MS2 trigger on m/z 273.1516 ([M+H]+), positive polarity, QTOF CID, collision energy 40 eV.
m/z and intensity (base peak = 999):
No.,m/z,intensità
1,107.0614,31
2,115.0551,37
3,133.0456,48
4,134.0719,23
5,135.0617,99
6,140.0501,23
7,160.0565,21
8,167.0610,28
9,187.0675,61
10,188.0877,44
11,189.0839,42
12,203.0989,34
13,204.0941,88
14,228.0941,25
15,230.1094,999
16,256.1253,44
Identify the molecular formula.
C15H17FN4
Candidate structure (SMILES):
Cc1cnc(N2CCNCC2)nc1-c1ccccc1F
